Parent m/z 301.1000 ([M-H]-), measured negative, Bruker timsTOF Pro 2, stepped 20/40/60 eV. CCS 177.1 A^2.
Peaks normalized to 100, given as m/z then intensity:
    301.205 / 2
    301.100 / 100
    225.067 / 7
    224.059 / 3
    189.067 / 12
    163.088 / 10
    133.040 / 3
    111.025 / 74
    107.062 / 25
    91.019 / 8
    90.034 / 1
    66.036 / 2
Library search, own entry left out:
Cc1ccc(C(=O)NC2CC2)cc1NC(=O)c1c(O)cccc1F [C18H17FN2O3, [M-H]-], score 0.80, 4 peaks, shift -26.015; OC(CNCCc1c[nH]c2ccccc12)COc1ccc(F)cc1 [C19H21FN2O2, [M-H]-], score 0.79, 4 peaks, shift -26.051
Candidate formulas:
C16H15FN2O3 (+2.0 ppm), C11H15F5N2O2 (+6.3 ppm), C14H15ClN6 (+8.6 ppm); 51 CHNOPSFCl formulas within 10 ppm
Empirical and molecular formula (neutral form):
C16H15FN2O3
Proposed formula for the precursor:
C16H14FN2O3-
Which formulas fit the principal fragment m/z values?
225.067 C13H9N2O2-, 189.067 C10H9N2O2-, 163.088 C9H11N2O-, 111.025 C6H4FO-, 107.062 C6H7N2-, 91.019 C6H3O-
Single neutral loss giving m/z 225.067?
C3H5FO
Substructures:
amide; phenol; benzene ring; aryl fluoride
Translate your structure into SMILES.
CCC(=O)Nc1cccc(NC(=O)c2ccc(O)cc2F)c1
